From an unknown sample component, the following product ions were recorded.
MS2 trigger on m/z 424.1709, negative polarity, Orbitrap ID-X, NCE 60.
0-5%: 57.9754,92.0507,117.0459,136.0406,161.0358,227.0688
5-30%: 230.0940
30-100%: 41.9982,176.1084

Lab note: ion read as [M-H]-, so M = 424.1709 + 1.0073 = 425.1782 Da.
Formula: C23H27N3O3S, +2.0 ppm, RDBE 12 (one of 74 candidates at 5 ppm).
Reading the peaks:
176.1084 C11H14NO-, loss of C12H12N2O2S
41.9982 CNO-, loss of C22H26N2O2S; cyanate
Formula C23H27N3O3S - structure CC(C)(C)c1ccc(C(=O)NC(=S)Nc2ccccc2C(=O)N2CCOCC2)cc1.
